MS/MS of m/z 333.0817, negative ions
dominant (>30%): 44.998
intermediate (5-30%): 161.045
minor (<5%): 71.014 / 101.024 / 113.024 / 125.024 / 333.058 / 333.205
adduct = [M+HCOO]-
formula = C12H16O8
fragments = 161.045 C6H9O5-, 101.024 C4H5O3-, 44.998 CHO2-
rdbe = 5
name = Dianthoside
smiles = Cc1occc(=O)c1OC1OC(CO)C(O)C(O)C1O
instrument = Orbitrap ID-X
collision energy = 20% (normalized)
